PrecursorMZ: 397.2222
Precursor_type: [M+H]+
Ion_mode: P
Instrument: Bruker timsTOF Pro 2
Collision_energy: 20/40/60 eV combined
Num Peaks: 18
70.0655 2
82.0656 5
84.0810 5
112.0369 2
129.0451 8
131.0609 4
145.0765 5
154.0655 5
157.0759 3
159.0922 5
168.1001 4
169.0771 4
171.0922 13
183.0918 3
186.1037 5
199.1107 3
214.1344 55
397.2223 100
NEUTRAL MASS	396.2137
PRECURSOR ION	C20H28F3N4O+
FRAGMENTS	214.1344 C13H16N3+, 171.0922 C11H11N2+, 159.0922 C10H11N2+, 154.0655 C11H8N+, 145.0765 C9H9N2+, 129.0451 C8H5N2+, 84.0810 C5H10N+, 82.0656 C5H8N+
FORMULA	C20H27F3N4O
RDBE	8
GROUPS	amide; tertiary amine; aniline nitrogen; nitrile; benzene ring; trifluoromethyl
SMILES	CC(C)CN(CC(F)(F)F)C(=O)CN1CCCN(c2ccccc2C#N)CC1
